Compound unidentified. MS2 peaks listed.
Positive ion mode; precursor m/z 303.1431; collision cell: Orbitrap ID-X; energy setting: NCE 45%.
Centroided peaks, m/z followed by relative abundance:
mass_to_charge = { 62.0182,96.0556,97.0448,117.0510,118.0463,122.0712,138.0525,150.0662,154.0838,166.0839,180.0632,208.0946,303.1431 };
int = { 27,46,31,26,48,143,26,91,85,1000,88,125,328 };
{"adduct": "[M+H]+", "neutral_mass": "302.1354", "fragments": "208.0946 C9H13F3NO+, 180.0632 C7H9F3NO+, 166.0839 C7H11F3N+, 154.0838 C6H11F3N+, 150.0662 C7H8N3O+, 122.0712 C6H8N3+, 118.0463 C5H6F2N+, 96.0556 C4H6N3+", "formula": "C13H17F3N4O", "rdbe": "6", "groups": "amide; piperidine; trifluoromethyl", "smiles": "O=C(C1CCc2nncn2C1)N1CCC(C(F)(F)F)CC1"}
